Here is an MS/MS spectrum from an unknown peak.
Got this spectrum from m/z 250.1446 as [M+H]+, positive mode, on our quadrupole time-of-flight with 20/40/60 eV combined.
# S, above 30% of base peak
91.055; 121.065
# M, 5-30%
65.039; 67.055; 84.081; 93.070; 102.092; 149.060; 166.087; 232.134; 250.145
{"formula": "C14H19NO3", "smiles": "COc1ccccc1CC(=O)NC1CCC(O)C1"}
